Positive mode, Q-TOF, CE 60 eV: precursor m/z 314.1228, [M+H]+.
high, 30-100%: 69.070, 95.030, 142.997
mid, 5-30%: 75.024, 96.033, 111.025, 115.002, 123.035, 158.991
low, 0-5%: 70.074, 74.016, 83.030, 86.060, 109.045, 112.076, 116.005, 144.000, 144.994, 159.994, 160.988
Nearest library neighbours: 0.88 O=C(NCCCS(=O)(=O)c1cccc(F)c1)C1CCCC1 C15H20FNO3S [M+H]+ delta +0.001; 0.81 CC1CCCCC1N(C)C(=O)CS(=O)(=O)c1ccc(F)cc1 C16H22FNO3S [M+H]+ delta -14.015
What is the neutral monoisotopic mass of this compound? 313.1148
Which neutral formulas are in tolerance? C15H18ClF2N3 (-0.7 ppm), C15H20FNO3S (+2.3 ppm), C12H18F3NO5 (+5.8 ppm), C10H15N7O5 (+6.6 ppm), C10H18F3N5OS (-9.2 ppm); 38 CHNOPSFCl formulas within 10 ppm
State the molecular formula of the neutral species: C15H20FNO3S
Main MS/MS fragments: 158.991 C6H4FO2S+, 142.997 C6H4FOS+, 123.035 C3H9NO2S+, 115.002 C5H4FS+, 95.030 C6H4F+, 69.070 C5H9+
Equivalents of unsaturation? 6
Structure, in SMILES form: O=C(NCCCS(=O)(=O)c1ccccc1F)C1CCCC1
